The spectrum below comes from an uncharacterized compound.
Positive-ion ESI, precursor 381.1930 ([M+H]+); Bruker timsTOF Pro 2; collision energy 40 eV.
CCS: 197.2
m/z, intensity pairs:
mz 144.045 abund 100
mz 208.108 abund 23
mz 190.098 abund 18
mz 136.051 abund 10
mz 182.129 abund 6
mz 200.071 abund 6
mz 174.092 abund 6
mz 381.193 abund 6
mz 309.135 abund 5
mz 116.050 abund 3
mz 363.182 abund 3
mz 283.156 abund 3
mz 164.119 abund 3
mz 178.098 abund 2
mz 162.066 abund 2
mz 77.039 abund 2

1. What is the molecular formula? C21H24N4O3
2. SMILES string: CCc1onc(-c2ccccc2)c1C(=O)Nc1cc(C2CCCOC2)nn1C
3. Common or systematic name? 5-ethyl-N-[1-methyl-3-(oxan-3-yl)-1H-pyrazol-5-yl]-3-phenyl-1,2-oxazole-4-carboxamide
